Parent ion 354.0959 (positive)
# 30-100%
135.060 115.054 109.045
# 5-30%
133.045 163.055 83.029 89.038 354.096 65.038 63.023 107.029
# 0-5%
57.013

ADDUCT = [M+H-H2O]+
NEUTRAL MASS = 371.0991
CANDIDATE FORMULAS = C20H18FNO3S (+0.1 ppm), C21H11F2N5 (+2.5 ppm), C14H21Cl2F2N3O2 (+3.5 ppm), C10H19FN5O7P (-3.8 ppm); 58 CHNOPSFCl formulas within 5 ppm
FORMULA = C20H18FNO3S
SMILES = s1c(-c2ccco2)ccc1C(O)CNC(=O)C1(c2ccc(F)cc2)CC1
INSTRUMENT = Orbitrap ID-X, MSn scans merged into one pseudo-MS2
COLLISION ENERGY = NCE 20/30/40/60 merged
